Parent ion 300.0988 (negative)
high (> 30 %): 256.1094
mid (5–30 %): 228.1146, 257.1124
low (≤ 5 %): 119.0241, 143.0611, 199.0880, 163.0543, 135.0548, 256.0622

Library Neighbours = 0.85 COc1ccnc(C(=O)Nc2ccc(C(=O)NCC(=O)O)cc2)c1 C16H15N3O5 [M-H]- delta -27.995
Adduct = [M-H]-
Neutral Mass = 301.1063
Candidate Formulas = C15H15N3O4 (-0.6 ppm), C8H20N3O7P (+7.3 ppm), C13H12FN7O (-8.8 ppm), C7H20ClN7O2S (-9.0 ppm), C11H25ClNO2PS (+9.5 ppm); 40 CHNOPSFCl formulas within 10 ppm
Formula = C15H15N3O4
Fragments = 256.1094 C14H14N3O2-, 228.1146 C13H14N3O-, 143.0611 C9H7N2-
Name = 5-(morpholine-4-carbonyl)-1-phenyl-1H-pyrazole-3-carboxylic acid
Smiles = c1c(C(=O)O)nn(-c2ccccc2)c1C(=O)N1CCOCC1
Instrument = Bruker timsTOF Pro 2
Collision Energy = 20 eV
Ccs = 234.0
